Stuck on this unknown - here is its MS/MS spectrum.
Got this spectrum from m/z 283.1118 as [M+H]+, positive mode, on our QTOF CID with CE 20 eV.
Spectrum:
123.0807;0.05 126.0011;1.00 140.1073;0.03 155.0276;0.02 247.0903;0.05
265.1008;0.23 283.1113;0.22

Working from [M+H]+: M = 283.1118 - 1.0073 = 282.1045 Da.
How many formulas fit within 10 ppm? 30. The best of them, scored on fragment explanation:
C13H18N2O3S +2.5 ppm, 100%
C11H20FO5P +4.6 ppm, 24%
C7H19N6O2PS +6.2 ppm, 78%
Formula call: C13H18N2O3S | +2.5 ppm | RDBE 6
Main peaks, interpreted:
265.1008 C13H17N2O2S+, loss of water (H2O)
247.0903 C13H15N2OS+, loss of two waters (H4O2)
126.0011 C5H4NOS+, loss of C8H15NO2
123.0807 C8H11O+, loss of C5H8N2O2S
Cleavage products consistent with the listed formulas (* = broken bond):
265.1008 *C(=O)CCC1CCCCN1C(=O)c1csc(C)n1
126.0011 *C(=O)c1csc(C)n1
Our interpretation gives 3-[1-(2-methyl-1,3-thiazole-4-carbonyl)piperidin-2-yl]propanoic acid (C13H18N2O3S): Cc1nc(C(=O)N2CCCCC2CCC(=O)O)cs1
